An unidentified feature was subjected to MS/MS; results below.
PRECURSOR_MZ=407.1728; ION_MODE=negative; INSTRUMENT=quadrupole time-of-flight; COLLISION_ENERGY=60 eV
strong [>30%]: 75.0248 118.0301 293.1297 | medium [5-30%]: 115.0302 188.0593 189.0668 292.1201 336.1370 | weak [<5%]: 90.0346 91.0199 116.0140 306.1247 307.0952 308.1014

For [M-H]- the neutral molecule weighs 407.1728 + 1.0073 = 408.1801.
We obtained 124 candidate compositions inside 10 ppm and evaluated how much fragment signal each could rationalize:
C22H24N4O4 +0.8 ppm, 100%
C15H24N10O2S -0.9 ppm, 96%
C17H27F3N4O2S -1.5 ppm, 98%
C22H24N4O4 explains the most fragment signal, so it is taken as the formula (+0.8 ppm, 13 rings plus double bonds).
Diagnostic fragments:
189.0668 C10H9N2O2-, loss of C12H14N2O2
188.0593 C10H8N2O2-, loss of C12H15N2O2
118.0301 C7H4NO-, loss of C15H19N3O3
115.0302 C7H3N2-, loss of C15H20N2O4
90.0346 C6H4N-, loss of C16H19N3O4
75.0248 C6H3-, loss of C16H20N4O4
Likely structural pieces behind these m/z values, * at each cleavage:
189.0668 *c1ccc2c(=O)n(CC)c(=O)[nH]c2c1
188.0593 *c1ccc2c(=O)n(CC)c(=O)[nH]c2c1
90.0346 *Nc1cccc(*)c1
75.0248 *c1cccc(*)c1
Compound: N-[3-(diethylcarbamoyl)phenyl]-3-ethyl-2,4-dioxo-1,2,3,4-tetrahydroquinazoline-7-carboxamide. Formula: C22H24N4O4. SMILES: O=c1c2ccc(C(=O)Nc3cccc(C(=O)N(CC)CC)c3)cc2[nH]c(=O)n1CC.
